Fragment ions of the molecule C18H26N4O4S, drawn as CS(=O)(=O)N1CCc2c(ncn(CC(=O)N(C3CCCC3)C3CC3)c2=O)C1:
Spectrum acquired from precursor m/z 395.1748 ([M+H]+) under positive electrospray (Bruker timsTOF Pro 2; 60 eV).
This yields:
strong (>30%): 162.0671 [C8H8N3O+] 107.0610 [C6H7N2+]
medium (5-30%): 190.0615 [C9H8N3O2+] 164.0820 [C8H10N3O+] 136.0878 [C7H10N3+] 135.0557 [C7H7N2O+] 134.0721 [C7H8N3+] 132.0563 [C7H6N3+] 105.0453 [C6H5N2+] 80.0497 [C5H6N+]
weak (<5%): 214.0637 [C8H12N3O2S+] 131.0251 [C7H3N2O+] 124.1126 [C8H14N+] 121.0408 [C6H5N2O+] 119.0613 [C7H7N2+] 70.0651 [C4H8N+]
